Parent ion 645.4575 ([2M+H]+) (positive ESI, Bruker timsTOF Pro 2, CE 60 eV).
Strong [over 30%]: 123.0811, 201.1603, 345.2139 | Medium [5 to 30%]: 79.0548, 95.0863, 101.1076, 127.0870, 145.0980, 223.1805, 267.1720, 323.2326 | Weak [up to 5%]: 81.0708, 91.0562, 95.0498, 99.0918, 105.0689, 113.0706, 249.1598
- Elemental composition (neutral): C18H30N2O3
- Elucidated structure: CC(C)COC(=O)N1CCCN(C(=O)C2C3CCCCC32)CC1
- Give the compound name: 2-methylpropyl 4-{bicyclo[4.1.0]heptane-7-carbonyl}-1,4-diazepane-1-carboxylate
